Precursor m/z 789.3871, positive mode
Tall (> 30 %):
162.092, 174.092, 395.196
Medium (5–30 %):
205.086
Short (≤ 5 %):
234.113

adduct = [2M+H]+
neutral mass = 394.1893
formula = C23H26N2O4
rdbe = 12
smiles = O=C(NCc1ccc(N2CCCC2=O)cc1)c1ccc(OCC2CCCO2)cc1
instrument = Bruker timsTOF Pro 2
collision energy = 40 eV
ccs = 280.0
